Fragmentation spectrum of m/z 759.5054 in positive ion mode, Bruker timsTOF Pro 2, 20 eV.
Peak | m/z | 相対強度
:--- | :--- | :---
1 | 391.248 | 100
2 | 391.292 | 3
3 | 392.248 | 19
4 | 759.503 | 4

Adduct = [2M+Na]+
Neutral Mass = 368.2576
Formula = C22H32N4O
